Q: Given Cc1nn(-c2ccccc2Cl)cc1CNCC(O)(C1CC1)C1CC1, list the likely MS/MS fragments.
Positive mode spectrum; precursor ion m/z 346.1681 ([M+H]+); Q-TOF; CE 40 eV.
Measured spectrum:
m/z,интенсивность
205.0535,1.00
164.0268,0.13
169.0769,0.08
128.0500,0.04
CCS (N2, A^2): 186.5
